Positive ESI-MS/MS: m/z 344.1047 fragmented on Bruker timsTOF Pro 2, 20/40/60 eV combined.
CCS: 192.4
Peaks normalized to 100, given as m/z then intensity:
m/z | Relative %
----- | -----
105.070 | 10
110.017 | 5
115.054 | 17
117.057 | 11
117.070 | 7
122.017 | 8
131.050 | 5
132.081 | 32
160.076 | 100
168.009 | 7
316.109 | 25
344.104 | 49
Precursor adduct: [M+H]+
Elemental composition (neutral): C17H14FN3O4
Structure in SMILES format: CC(NC(=O)c1ccc([N+](=O)[O-])cc1F)c1ccc2c(c1)CC(=O)N2
Identity: 2-fluoro-4-nitro-N-[1-(2-oxo-2,3-dihydro-1H-indol-5-yl)ethyl]benzamide
